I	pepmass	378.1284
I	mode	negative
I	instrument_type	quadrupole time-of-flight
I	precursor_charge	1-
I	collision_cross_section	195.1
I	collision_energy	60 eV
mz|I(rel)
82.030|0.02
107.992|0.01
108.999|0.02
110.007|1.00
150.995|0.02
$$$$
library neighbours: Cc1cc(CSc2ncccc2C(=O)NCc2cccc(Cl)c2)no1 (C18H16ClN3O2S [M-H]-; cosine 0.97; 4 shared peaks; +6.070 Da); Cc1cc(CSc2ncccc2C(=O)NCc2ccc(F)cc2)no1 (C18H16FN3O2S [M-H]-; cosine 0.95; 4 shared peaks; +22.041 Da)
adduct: [M-H]-
neutral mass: 379.1354
formula: C21H21N3O2S
precursor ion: C21H20N3O2S-
fragments: 110.007 C5H4NS-
rdbe: 13
smiles: c1ccc2c(c1)C(NC(=O)c1cccnc1SCc1cc(C)on1)CCC2
